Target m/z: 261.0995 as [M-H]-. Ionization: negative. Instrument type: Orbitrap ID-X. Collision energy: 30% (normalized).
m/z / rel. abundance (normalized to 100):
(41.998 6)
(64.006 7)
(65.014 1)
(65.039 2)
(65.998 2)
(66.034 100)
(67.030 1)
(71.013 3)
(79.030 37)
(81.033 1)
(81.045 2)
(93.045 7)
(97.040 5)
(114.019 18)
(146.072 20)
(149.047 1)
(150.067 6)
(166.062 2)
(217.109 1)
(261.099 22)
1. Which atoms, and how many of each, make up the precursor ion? C12H13N4O3-
2. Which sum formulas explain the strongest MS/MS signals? 150.067 C7H8N3O-, 146.072 C8H8N3-, 114.019 C4H4NO3-, 93.045 C5H5N2-, 79.030 C4H3N2-, 66.034 C4H4N-, 41.998 CNO-
3. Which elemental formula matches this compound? C12H14N4O3
4. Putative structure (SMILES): CC(NC(=O)c1cnn(C)c1-n1cccc1)C(=O)O
